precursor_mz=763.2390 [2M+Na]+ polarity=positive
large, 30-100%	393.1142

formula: C19H16F2N4O2
instrument: Bruker timsTOF Pro 2
collision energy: 20 eV
ccs: 262.6
